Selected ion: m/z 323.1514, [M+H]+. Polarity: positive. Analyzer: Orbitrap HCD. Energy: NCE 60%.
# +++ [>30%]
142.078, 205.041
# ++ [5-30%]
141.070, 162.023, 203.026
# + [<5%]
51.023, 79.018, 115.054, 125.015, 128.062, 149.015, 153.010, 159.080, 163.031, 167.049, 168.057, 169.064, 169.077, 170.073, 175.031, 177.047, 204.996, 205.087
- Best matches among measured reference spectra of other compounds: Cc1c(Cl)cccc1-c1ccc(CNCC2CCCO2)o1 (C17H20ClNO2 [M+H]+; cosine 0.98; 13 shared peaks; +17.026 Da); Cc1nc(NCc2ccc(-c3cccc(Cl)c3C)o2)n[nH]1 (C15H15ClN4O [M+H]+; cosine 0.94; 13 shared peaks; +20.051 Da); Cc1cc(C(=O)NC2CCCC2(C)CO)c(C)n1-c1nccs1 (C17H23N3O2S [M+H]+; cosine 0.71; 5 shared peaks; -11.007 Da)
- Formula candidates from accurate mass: C13H21F3N4S (+0.7 ppm), C7H21ClF2N8O2 (-0.9 ppm), C16H23N2O3P (-1.6 ppm), C17H23ClN2O2 (-2.1 ppm); 19 CHNOPSFCl formulas within 5 ppm
- Composition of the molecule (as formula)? C17H23ClN2O2
- Fragmentation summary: 205.041 C12H10ClO+; 142.078 C11H10+; 141.070 C11H9+
- Elucidated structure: Cc1c(Cl)cccc1-c1ccc(CNCCNCC(C)O)o1
